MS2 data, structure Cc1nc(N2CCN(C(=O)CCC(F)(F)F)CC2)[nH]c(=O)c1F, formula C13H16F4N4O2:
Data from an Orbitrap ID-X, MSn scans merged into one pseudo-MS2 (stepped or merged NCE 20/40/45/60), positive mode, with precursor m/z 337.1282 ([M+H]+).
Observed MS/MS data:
high	170.0725 [C7H9FN3O+] 337.1280 [C13H17F4N4O2+]
mid	72.0243 77.0195 [C3H3F2+] 125.0207 [C4H4F3O+] 153.0458 [C7H6FN2O+] 168.0628 [C6H9F3NO+] 213.1147 [C9H14FN4O+]
